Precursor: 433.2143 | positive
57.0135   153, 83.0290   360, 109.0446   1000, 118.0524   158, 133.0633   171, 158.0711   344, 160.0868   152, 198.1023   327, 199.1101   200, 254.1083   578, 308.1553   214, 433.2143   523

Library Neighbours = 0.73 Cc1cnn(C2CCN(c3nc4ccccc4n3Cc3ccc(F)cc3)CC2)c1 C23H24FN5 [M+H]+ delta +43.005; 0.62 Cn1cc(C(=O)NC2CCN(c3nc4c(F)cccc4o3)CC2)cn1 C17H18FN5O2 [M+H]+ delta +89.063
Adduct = [M+H]+
Neutral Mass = 432.2074
Candidate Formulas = C16H35ClFN4O4P (+0.4 ppm), C24H25FN6O (-0.8 ppm), C21H34F2N2OS2 (-2.4 ppm), C19H35ClF2O6 (-4.6 ppm), C17H30FN6O4P (+4.6 ppm); 66 CHNOPSFCl formulas within 5 ppm
Formula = C24H25FN6O
Rdbe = 15
Class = Organoheterocyclic compounds > Benzimidazoles
Smiles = CN(c1nccc(=O)[nH]1)C1CCN(c2nc3ccccc3n2Cc2ccc(F)cc2)CC1
Name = Mizolastine
Instrument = Orbitrap ID-X, MSn scans merged into one pseudo-MS2
Collision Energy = stepped or merged NCE 15/20/40/45/60
